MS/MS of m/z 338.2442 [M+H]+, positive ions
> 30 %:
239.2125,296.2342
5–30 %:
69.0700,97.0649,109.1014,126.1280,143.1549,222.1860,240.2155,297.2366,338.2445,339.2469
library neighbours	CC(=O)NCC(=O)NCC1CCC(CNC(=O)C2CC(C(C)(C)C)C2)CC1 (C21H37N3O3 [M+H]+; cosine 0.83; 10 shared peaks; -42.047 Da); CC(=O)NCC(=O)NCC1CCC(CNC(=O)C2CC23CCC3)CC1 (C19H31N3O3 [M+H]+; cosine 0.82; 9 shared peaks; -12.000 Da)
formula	C18H31N3O3
fragments	296.2342 C16H30N3O2+; 239.2125 C14H27N2O+; 69.0700 C5H9+
groups	amide
smiles	CC(=O)NCC(=O)NCC1CCC(CNC(=O)C2(C)CCC2)CC1
name	1-methyl-N-{[(1r,4r)-4-[(2-acetamidoacetamido)methyl]cyclohexyl]methyl}cyclobutane-1-carboxamide
instrument	Bruker timsTOF Pro 2
collision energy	stepped 20/40/60 eV
ccs	179.5
